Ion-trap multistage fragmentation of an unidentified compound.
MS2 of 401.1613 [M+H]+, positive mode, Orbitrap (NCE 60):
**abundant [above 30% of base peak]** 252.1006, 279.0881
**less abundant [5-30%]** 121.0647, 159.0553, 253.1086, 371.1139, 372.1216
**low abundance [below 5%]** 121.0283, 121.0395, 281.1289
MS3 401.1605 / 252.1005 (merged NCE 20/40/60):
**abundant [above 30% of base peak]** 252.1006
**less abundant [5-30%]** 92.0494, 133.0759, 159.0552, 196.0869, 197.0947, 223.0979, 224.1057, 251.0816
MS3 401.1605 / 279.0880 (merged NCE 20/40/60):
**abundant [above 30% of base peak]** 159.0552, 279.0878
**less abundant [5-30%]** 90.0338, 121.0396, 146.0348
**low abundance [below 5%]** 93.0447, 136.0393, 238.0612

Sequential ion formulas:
C23H21N4O3+, minus C9H9O2 gives C14H12N4O+
C23H21N4O3+, minus C8H10O gives C15H11N4O2+
1. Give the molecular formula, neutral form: C23H20N4O3
2. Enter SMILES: CCOc1ccccc1C(=O)Nc1ccc(-n2c(C)nc3ncccc3c2=O)cc1
